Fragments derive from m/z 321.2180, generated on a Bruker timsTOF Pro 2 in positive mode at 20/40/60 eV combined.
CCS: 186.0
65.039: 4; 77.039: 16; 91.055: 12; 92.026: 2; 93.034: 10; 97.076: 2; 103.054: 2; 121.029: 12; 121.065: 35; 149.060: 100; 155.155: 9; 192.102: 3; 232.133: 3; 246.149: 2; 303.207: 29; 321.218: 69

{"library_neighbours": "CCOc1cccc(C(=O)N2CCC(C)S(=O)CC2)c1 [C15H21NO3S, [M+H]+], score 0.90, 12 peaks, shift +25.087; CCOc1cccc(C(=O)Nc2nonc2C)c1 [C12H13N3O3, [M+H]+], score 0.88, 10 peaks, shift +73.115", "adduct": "[M+H]+", "neutral_mass": "320.2100", "candidate_formulas": "C18H28N2O3 (+2.3 ppm), C13H29ClN6O (+5.0 ppm), C18H28F4 (-6.2 ppm), C18H31ClF2 (+7.8 ppm), C16H27F3N2O (+9.9 ppm); 15 CHNOPSFCl formulas within 10 ppm", "formula": "C18H28N2O3", "fragments": "303.207 C18H27N2O2+, 149.060 C9H9O2+, 121.065 C8H9O+, 91.055 C7H7+, 77.039 C6H5+", "neutral_losses": "H2O (water) to 303.207", "smiles": "O=C(c1cccc(OCC)c1)N1CCN(CC(C)(C)O)CC1C"}
